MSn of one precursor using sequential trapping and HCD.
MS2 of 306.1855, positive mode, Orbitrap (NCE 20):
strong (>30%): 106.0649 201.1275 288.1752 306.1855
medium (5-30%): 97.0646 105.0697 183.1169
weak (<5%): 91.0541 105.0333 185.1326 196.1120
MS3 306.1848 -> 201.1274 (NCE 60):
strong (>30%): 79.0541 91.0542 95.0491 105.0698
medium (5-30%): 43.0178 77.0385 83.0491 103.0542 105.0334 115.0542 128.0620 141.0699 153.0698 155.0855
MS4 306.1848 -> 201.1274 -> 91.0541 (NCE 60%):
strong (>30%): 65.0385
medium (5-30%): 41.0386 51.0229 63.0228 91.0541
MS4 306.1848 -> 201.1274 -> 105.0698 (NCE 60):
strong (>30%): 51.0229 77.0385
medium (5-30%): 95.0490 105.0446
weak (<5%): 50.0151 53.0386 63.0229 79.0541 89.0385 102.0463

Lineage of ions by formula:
C21H24NO+ -(C7H7N)-> C14H17O+ -(C7H10O)-> C7H7+
C21H24NO+ -(C7H7N)-> C14H17O+ -(C6H8O)-> C8H9+
What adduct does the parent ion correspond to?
[M+H]+
Neutral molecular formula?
C21H23NO
Assigned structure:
c1cccc(C2NC(c3ccccc3)C3C(=O)CCCC23C)c1
Name:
7a-methyl-1,3-diphenyloctahydro-4H-isoindol-4-one
